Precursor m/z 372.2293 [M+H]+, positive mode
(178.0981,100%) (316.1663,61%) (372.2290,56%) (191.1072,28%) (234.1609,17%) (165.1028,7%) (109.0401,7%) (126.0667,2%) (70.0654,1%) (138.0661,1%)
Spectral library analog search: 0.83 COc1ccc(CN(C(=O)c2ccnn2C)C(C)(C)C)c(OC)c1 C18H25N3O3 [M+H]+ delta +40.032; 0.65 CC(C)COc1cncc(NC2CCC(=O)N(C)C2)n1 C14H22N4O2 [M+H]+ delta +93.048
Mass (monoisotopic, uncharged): 371.2209
Formulas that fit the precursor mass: C21H29N3O3 (+3.0 ppm), C17H35ClFNO4 (-5.0 ppm), C17H33F3NO2P (+5.2 ppm), C15H34ClN3O5 (+9.0 ppm); 42 CHNOPSFCl formulas within 10 ppm
Best-fit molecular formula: C21H29N3O3
Note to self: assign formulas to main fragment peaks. 316.1663 C17H22N3O3+; 191.1072 C12H15O2+; 178.0981 C9H12N3O+
Total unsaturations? 9
Detected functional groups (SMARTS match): amide; methoxy; benzene ring; pyrrolidine; pyrazole
Structure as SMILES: COc1ccc(C2CCCN2C(=O)c2cc(C)n(C(C)(C)C)n2)cc1OC
Which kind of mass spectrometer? Bruker timsTOF Pro 2
Energy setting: 20 eV
CCS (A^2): 193.8
